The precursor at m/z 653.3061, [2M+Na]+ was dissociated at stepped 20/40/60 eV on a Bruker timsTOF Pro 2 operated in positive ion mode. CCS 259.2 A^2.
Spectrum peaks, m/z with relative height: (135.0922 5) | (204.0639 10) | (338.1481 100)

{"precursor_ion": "C34H42N6NaO6+", "fragments": "338.1481 C17H21N3NaO3+; 204.0639 C9H11NNaO3+; 135.0922 C8H11N2+", "formula": "C17H21N3O3", "name": "2-(4-methoxyphenoxy)-N-(1-methyl-4,5,6,7-tetrahydro-1H-indazol-4-yl)acetamide", "smiles": "COc1ccc(OCC(=O)NC2CCCc3c2cnn3C)cc1"}
